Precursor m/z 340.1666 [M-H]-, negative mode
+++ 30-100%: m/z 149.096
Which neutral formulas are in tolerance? C19H23N3O3 (-0.2 ppm), C12H29ClN5O2P (-2.5 ppm), C13H29Cl2N5O (-3.0 ppm), C14H23F4N3O2 (+3.6 ppm), C12H20FN9O2 (+4.3 ppm); 20 CHNOPSFCl formulas within 5 ppm
Molecular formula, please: C19H23N3O3
Molecular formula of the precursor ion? C19H22N3O3-
What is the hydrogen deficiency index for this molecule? 10
Report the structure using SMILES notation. Cc1ccc(C(C)C)c(OCC(=O)NNC(=O)Nc2ccccc2)c1
Instrument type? Orbitrap ID-X
Collision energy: NCE 60
